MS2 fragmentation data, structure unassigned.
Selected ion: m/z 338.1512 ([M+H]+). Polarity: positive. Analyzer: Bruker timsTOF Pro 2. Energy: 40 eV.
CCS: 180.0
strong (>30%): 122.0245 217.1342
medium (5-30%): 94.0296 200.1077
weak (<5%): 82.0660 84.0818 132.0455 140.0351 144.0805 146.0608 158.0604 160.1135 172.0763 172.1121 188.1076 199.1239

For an [M+H]+ ion, the uncharged species has mass 338.1512 - 1.0073 = 337.1439 Da.
47 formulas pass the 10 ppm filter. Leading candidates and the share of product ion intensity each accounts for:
C16H20FN3O4 +0.4 ppm, 100%
C19H19N3O3 +3.8 ppm, 100%
C16H23N3O3S -6.2 ppm, 100%
Rather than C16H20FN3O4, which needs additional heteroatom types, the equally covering C19H19N3O3 is selected (+3.8 ppm, RDBE 12).
The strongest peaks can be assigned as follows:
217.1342 C13H17N2O+, loss of C6H3NO2
200.1077 C13H14NO+, loss of C6H6N2O2
122.0245 C6H4NO2+, loss of C13H16N2O
94.0296 C5H4NO+, loss of C14H16N2O2
82.0660 C5H8N+, loss of C14H12N2O3
So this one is 3-[1-(2-hydroxypyridine-3-carbonyl)piperidin-4-yl]-2,3-dihydro-1H-indol-2-one, C19H19N3O3, with SMILES O=C1Nc2ccccc2C1C1CCN(C(=O)c2cccnc2O)CC1.
Spatial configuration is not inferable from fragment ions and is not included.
